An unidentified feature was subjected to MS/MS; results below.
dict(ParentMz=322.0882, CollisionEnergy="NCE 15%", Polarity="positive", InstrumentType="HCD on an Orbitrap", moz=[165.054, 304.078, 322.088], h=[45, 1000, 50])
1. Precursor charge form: [M+H]+
2. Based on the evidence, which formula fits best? C16H13F2NO4
3. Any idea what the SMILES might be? COc1cc(CNC(=O)c2cc(F)ccc2F)ccc1C(=O)O
